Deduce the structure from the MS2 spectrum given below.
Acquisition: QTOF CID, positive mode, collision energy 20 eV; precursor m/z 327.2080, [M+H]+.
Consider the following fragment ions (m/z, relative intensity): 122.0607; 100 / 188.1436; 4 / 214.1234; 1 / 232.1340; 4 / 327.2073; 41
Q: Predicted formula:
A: C20H26N2O2
Q: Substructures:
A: amide; alcohol; benzene ring; piperidine
Q: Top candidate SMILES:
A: Cc1ccc(C(=O)N2CCCC(CO)(Cc3ccccc3)C2)n1C
